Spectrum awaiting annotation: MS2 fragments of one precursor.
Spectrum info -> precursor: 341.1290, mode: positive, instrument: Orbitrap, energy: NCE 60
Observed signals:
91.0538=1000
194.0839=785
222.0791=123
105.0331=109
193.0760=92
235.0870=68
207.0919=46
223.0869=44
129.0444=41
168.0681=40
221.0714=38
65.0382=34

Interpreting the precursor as [M+H]+ gives M = 341.1290 - 1.0073, i.e. 340.1217 Da.
For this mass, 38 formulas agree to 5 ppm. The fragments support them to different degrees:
C13H18FN6O2P +1.3 ppm, 96%
C22H16N2O2 +1.6 ppm, 100%
C19H17FN2O3 -1.8 ppm, 100%
C12H14F2N8O2 +2.8 ppm, 100%
C12H17FN8OS -3.8 ppm, 100%
Tie-break: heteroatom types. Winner C22H16N2O2 (+1.6 ppm, RDBE 16); runner-up C19H17FN2O3 needs more element kinds.
Candidate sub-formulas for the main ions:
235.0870 C15H11N2O+, loss of C7H6O
222.0791 C14H10N2O+, loss of C8H7O
207.0919 C14H11N2+, loss of C8H6O2
194.0839 C13H10N2+, loss of C9H7O2
193.0760 C13H9N2+, loss of C9H8O2
105.0331 C7H5O+, loss of C15H12N2O; benzoyl
91.0538 C7H7+, loss of C15H10N2O2
Substructure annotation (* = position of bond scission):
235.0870 *COc1cccc(-c2cnc3ccccc3n2)c1
222.0791 *Oc1cccc(-c2cnc3ccccc3n2)c1
207.0919 *c1cccc(-c2cnc3ccccc3n2)c1
105.0331 *C(=O)c1ccccc1
Output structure O=C(COc1cccc(-c2cnc3ccccc3n2)c1)c1ccccc1, formula C22H16N2O2.
